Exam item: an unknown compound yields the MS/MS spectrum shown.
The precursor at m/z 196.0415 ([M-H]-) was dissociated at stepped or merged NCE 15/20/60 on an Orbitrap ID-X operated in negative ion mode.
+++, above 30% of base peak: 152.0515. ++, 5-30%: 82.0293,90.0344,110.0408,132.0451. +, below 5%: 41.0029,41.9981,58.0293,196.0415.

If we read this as [M-H]-, the neutral should be 196.0415 + 1.0073 = 197.0488 Da.
Accurate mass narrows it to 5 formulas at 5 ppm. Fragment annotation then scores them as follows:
C9H8FNO3 -0.2 ppm, 100%
C6H13Cl2N3 +0.6 ppm, 7%
C4H9ClFN5O +4.1 ppm, 34%
Unlike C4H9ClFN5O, C9H8FNO3 can explain m/z 152.0515, namely as C8H7FNO-.
C9H8FNO3 was retained as the molecular formula: -0.2 ppm, RDBE 6, best fragment agreement.
Interpreting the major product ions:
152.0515 C8H7FNO-, loss of carbon dioxide (CO2)
132.0451 C8H6NO-, loss of CHFO2
110.0408 C6H5FN-, loss of C3H2O3
90.0344 C6H4N-, loss of C3H3FO3
Fragments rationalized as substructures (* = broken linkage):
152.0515 *c1cc(NC(C)=O)ccc1F
132.0451 *c1ccc(NC(C)=O)cc1*
110.0408 *Nc1ccc(F)c(*)c1
The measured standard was 5-acetamido-2-fluorobenzoic acid (C9H8FNO3), SMILES CC(=O)Nc1ccc(F)c(C(=O)O)c1.
